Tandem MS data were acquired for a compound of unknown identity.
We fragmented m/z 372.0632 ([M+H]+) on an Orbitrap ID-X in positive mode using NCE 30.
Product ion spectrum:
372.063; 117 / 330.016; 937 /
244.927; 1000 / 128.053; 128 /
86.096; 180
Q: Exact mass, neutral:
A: 371.0555
Q: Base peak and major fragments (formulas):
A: 330.016 C13H17BrNO2S+; 244.927 C8H6BrO2S+; 86.096 C5H12N+
Q: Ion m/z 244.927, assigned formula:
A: C8H6BrO2S+
Q: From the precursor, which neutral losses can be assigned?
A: C3H6 (propene) to 330.016
Q: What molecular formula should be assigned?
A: C16H22BrNO2S
Q: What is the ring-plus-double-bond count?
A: 6
Q: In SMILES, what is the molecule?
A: COc1cc(C(=S)N2CCCCC2)cc(Br)c1OC(C)C
